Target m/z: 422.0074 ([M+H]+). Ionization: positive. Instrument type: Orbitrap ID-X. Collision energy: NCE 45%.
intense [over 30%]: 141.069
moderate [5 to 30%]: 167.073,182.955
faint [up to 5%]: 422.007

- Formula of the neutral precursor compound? C19H12BrN5S
- Functional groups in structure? benzene ring, pyridine, aryl bromide
- Library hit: 3-(5-bromo-3-pyridinyl)-6-(1-naphthylmethyl)[1,2,4]triazolo[3,4-b][1,3,4]thiadiazole
- Propose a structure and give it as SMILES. Brc1cncc(-c2nnc3sc(Cc4cccc5ccccc45)nn23)c1
